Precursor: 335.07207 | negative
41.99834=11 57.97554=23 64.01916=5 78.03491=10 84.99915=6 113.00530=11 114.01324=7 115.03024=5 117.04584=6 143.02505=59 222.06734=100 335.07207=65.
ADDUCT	[M-H]-
CANDIDATE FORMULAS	C16H12N6OS (0.0 ppm), C12H23ClF2O2S2 (-0.8 ppm), C15H16F4O2S (-4.1 ppm); 50 CHNOPSFCl formulas within 5 ppm
FORMULA	C16H12N6OS
DIAGNOSTIC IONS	41.99834 = cyanate
RDBE	14
SMILES	Cc1nnc2sc(-c3cccc(NC(=O)c4cccnc4)c3)nn12
NAME	N-[3-(3-methyl[1,2,4]triazolo[3,4-b][1,3,4]thiadiazol-6-yl)phenyl]nicotinamide
INSTRUMENT	Orbitrap ID-X, MSn scans merged into one pseudo-MS2
COLLISION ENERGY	NCE 20/40/45/60 merged
